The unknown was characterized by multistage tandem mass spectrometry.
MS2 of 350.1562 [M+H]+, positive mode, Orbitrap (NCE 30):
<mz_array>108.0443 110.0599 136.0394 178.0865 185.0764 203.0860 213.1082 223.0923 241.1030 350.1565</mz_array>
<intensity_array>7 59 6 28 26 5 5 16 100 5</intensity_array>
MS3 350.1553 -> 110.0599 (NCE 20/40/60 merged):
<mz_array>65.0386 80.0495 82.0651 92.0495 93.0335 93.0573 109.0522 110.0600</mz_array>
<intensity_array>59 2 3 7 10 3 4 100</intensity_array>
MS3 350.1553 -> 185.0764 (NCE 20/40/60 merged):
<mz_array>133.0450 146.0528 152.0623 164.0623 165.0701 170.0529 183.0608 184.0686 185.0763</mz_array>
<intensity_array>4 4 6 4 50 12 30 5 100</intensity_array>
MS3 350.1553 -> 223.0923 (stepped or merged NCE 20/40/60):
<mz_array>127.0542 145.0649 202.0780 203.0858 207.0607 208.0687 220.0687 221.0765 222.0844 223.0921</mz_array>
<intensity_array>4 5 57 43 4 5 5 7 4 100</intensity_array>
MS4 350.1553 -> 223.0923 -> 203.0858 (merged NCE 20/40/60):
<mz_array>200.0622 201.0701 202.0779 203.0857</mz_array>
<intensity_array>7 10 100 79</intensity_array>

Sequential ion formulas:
C22H21FNO2+ -(C16H13FO)-> C6H8NO+
C22H21FNO2+ -(C9H11NO2)-> C13H10F+
C22H21FNO2+ -(C6H9NO2)-> C16H12F+ -(FH)-> C16H11+
Formula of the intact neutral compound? C22H20FNO2. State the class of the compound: Benzenoids > Benzene and substituted derivatives > Biphenyls and derivatives. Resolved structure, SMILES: C(=O)(CCCc1ccc(-c2ccccc2F)cc1)Nc1ccc(O)cc1. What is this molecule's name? CMPD1.
